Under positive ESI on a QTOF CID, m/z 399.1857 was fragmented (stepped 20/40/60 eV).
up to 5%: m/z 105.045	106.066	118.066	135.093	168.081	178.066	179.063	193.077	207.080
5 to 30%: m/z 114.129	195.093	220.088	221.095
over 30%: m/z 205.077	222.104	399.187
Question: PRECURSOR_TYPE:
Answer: [M+H]+
Question: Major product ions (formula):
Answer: 135.093 C8H11N2+; 114.129 C7H16N+
Question: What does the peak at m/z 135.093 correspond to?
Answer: C8H11N2+
Question: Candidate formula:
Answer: C21H26N4O2S
Question: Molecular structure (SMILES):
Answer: CN(Cc1ccccc1NS(=O)(=O)c1c[nH]c2ncccc12)C1CCCCC1
